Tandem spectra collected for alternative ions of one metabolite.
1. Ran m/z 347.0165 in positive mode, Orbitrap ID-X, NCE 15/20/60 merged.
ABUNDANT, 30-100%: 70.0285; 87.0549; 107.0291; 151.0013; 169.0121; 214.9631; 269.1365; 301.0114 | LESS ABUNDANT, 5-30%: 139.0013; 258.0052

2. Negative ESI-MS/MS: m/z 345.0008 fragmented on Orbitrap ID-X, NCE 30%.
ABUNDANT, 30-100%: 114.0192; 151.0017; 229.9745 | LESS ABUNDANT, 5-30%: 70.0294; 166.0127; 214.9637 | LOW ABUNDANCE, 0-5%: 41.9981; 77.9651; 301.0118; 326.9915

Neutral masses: 346.0092 from 347.0165 as [M+H]+; 346.0081 from 345.0008 as [M-H]-.
{"formula": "C12H11FN2O5S2", "fragments": "from the [M-H]- precursor, 214.9637 C8H4FO2S2-, 151.0017 C8H4FS-, 114.0192 C4H4NO3-, 70.0294 C3H4NO-, 41.9981 CNO-", "name": "(2S)-3-carbamoyl-2-(5-fluoro-1-benzothiophene-2-sulfonamido)propanoic acid", "smiles": "NC(=O)CC(NS(=O)(=O)c1cc2cc(F)ccc2s1)C(=O)O"}
